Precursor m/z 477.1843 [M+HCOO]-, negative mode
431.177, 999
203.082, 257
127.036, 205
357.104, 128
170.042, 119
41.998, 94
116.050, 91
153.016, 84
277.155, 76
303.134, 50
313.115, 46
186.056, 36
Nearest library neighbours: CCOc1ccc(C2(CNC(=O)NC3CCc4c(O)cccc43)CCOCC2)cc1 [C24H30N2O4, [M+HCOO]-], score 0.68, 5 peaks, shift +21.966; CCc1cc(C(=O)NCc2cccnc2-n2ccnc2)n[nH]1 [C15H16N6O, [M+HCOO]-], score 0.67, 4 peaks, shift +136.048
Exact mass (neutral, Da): 432.1861
Formula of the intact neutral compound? C23H26F2N2O4
Putative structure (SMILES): CC(NC(=O)Cc1cc(F)cc(F)c1)C(=O)NC(C(=O)OC(C)(C)C)c1ccccc1
Compound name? dapt
MS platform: Orbitrap ID-X, MSn scans merged into one pseudo-MS2
Which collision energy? merged NCE 15/20/40/60
